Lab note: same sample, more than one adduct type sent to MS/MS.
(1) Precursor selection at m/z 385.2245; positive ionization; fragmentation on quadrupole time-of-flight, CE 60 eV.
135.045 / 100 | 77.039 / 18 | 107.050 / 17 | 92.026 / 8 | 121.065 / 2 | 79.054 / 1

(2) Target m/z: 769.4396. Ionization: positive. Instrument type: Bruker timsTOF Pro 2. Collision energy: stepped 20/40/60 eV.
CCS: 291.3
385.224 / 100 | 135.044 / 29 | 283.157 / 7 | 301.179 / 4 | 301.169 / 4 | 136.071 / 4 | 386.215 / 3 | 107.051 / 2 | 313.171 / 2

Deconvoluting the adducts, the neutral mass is 384.2172 from 385.2245 as [M+H]+; 384.2162 from 769.4396 as [2M+H]+.
Q: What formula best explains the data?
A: C21H28N4O3
Q: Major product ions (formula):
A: from the [2M+H]+ precursor, 385.224 C21H29N4O3+; 283.157 C16H19N4O+; 135.044 C8H7O2+
Q: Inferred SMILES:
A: COc1ccc(C(=O)Nc2c[nH]nc2C2CCCN(C(=O)CC(C)C)C2)cc1
Q: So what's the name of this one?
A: 4-methoxy-N-{3-[1-(3-methylbutanoyl)piperidin-3-yl]-1H-pyrazol-4-yl}benzamide
